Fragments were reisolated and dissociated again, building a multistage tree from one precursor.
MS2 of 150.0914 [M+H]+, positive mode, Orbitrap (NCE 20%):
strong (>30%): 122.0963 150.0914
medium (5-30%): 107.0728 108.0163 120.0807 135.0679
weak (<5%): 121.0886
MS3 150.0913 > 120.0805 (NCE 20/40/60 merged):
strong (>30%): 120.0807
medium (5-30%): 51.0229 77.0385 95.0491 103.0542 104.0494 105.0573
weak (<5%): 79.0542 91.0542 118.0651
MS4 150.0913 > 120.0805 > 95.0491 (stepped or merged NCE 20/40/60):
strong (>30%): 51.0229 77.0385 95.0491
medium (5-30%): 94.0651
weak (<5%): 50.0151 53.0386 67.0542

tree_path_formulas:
C9H12NO+ -(CH2O)-> C8H10N+
1. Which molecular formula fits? C9H11NO
2. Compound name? 4-(DIMETHYLAMINO)BENZALDEHYDE
3. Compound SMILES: CN(C)c1ccc(C=O)cc1
